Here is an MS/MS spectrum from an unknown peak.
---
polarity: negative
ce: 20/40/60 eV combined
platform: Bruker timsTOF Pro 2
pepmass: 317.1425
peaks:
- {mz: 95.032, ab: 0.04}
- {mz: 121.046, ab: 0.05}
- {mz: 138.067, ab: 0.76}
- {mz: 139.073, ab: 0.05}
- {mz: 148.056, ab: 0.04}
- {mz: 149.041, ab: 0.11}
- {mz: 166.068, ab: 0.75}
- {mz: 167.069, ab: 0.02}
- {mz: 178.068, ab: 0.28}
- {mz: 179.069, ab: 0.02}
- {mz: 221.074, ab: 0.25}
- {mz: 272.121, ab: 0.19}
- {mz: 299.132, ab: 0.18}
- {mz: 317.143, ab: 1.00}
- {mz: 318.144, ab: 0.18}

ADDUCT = [M-H]-
FRAGMENTS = 299.132 C16H16FN4O-, 272.121 C15H15FN3O-, 221.074 C11H10FN2O2-, 178.068 C10H9FNO-, 166.068 C9H9FNO-, 149.041 C9H6FO-, 138.067 C6H8N3O-, 121.046 C8H6F-
NEUTRAL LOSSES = H2O (water) to 299.132, CH3NO (formamide (or NH3 + CO)) to 272.121
FORMULA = C16H19FN4O2
GROUPS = amide, benzene ring, pyrazole, aryl fluoride
SMILES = Fc1ccc(CC(CNC(=O)c2cc(C)nn2C)C(N)=O)cc1
